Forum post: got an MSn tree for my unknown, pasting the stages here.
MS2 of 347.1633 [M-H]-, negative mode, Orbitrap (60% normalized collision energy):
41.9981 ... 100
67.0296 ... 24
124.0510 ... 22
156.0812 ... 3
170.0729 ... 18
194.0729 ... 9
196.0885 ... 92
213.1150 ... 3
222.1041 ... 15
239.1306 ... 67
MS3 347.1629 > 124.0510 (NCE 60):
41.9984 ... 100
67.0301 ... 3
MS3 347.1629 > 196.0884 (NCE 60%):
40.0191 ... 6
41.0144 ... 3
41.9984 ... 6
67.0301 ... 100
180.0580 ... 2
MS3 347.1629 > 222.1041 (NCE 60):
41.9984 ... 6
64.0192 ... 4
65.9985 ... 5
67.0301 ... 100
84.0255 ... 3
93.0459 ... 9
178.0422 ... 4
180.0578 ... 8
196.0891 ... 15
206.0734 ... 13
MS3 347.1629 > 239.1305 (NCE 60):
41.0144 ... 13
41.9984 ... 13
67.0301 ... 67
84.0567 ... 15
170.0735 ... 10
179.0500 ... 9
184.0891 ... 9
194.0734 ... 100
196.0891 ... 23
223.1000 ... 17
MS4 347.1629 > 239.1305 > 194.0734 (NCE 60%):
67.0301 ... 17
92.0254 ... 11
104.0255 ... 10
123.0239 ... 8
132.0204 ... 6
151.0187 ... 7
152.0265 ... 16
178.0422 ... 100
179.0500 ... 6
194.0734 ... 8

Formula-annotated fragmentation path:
C16H20FN6O2- -(C11H14FN3O)-> C5H6N3O-
formula: C16H21FN6O2
smiles: CC(C)c1nc(N2CCN(C(=O)Cn3cccn3)CC2)[nH]c(=O)c1F
